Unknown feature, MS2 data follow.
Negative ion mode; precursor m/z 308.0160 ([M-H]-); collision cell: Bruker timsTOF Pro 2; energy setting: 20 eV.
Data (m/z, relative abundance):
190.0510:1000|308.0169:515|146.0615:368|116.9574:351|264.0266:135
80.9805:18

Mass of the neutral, [M-H]- basis: 308.0160 + 1.0073 = 309.0233 Da
Accurate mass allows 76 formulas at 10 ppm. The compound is C14H12ClNO3S (+2.1 ppm, 9 rings plus double bonds).
Fragment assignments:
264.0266 C13H11ClNOS-, loss of carbon dioxide (CO2)
190.0510 C10H8NO3-, loss of C4H3ClS
146.0615 C9H8NO-, loss of C5H3ClO2S
116.9574 C4H2ClS-, loss of C10H9NO3
Best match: 5-(5-chlorothiophene-2-amido)-2,3-dimethylbenzoic acid (C14H12ClNO3S), SMILES Cc1cc(NC(=O)c2ccc(Cl)s2)cc(C(=O)O)c1C
